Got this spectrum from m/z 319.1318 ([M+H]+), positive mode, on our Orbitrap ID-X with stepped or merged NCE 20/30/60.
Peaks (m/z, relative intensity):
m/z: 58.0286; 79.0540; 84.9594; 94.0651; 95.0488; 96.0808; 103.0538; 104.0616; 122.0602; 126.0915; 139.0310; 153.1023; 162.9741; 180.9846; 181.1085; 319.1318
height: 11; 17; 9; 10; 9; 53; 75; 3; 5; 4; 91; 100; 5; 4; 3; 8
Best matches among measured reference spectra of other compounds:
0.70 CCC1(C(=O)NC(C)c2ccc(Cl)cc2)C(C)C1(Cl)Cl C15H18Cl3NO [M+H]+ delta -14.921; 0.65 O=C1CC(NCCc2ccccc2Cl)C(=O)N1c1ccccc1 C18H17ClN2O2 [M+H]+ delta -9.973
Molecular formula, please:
C16H19ClN4O
Structure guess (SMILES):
CC(c1ccc(Cl)cc1)N(C)C(=O)C1CCc2n[nH]nc2C1
